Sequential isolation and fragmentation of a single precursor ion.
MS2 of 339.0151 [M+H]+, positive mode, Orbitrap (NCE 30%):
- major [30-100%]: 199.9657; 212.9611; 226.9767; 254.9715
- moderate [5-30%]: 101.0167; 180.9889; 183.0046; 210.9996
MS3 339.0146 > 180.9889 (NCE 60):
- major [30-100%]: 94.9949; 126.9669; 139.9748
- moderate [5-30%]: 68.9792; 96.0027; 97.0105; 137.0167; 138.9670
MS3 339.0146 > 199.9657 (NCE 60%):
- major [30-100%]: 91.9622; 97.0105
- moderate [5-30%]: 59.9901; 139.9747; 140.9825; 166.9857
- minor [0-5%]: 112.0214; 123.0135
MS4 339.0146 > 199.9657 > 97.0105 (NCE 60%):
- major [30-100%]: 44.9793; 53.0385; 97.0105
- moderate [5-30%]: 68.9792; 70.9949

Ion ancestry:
C11H11N6OS3+ -(C4H6N4OS)-> C7H5N2S2+
- Molecular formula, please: C11H10N6OS3
- Propose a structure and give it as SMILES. Cn1nnnc1SCC(=O)Nc1nc(-c2cccs2)cs1
